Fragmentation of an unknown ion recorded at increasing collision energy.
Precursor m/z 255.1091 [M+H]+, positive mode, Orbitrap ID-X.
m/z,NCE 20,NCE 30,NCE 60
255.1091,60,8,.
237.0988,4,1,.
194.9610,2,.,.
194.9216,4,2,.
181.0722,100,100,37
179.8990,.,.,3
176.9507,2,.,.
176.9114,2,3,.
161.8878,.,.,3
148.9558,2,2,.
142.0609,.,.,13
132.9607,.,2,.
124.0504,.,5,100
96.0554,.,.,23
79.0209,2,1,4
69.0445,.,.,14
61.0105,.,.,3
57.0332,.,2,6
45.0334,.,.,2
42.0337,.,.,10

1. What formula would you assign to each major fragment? 181.0722 C7H9N4O2+
2. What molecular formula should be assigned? C10H14N4O4
3. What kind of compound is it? Imidazopyrimidines / Purines and purine derivatives
4. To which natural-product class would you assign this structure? Alkaloids > Pseudoalkaloids > Purine alkaloids
5. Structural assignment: Cn1c(=O)c2c(ncn2CC(O)CO)n(C)c1=O
6. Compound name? dyphylline
